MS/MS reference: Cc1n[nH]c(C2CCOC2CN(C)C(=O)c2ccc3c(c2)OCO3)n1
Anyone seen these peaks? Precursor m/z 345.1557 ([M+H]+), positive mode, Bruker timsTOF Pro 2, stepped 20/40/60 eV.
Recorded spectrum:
productMz 65.039, h 2.9, ann C5H5+ | productMz 121.029, h 26.9, ann C7H5O2+ | productMz 136.087, h 4.5, ann C7H10N3+ | productMz 149.024, h 100.0, ann C8H5O3+ | productMz 166.098, h 8.6, ann C8H12N3O+ | productMz 345.156, h 54.3, ann C17H21N4O4+
